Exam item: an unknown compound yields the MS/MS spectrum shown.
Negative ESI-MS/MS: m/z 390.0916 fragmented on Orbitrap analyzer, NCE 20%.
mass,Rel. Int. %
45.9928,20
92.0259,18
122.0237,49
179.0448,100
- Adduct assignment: [M-H]-
- What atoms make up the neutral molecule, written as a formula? C21H17N3O3S
- What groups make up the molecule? amide; nitro; benzene ring; indole; thiophene
- What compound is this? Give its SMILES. CN(C(=O)c1ccccc1[N+](=O)[O-])C(c1cccs1)c1c[nH]c2ccccc12
